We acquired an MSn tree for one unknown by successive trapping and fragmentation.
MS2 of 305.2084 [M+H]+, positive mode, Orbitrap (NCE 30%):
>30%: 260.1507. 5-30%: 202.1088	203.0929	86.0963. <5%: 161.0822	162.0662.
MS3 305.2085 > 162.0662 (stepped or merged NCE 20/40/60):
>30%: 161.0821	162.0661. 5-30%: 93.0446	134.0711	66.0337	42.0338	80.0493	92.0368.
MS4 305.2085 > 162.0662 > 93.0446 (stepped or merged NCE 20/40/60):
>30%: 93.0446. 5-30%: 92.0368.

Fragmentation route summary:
C15H25N6O+ -(C7H17N3)-> C8H8N3O+ -(C3H3NO)-> C5H5N2+
1. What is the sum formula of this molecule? C15H24N6O
2. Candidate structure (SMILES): Cc1nn(C)c(-n2ccnc2C)c1C(=O)NC(C)CN(C)C
3. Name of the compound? N-[(2S)-1-(dimethylamino)propan-2-yl]-1,3-dimethyl-5-(2-methyl-1H-imidazol-1-yl)-1H-pyrazole-4-carboxamide
